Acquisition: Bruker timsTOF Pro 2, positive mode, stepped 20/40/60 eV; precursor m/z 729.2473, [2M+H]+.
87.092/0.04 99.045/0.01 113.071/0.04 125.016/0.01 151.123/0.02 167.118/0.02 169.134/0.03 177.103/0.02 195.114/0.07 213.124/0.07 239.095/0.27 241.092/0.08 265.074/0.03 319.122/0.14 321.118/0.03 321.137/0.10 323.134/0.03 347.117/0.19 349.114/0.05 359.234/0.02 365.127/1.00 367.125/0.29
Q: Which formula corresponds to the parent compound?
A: C18H21ClN2O4
Q: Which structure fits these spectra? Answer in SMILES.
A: O=C(Cc1cccc(Cl)c1)N1CCN(C(=O)C2(C(=O)O)CCC2)CC1
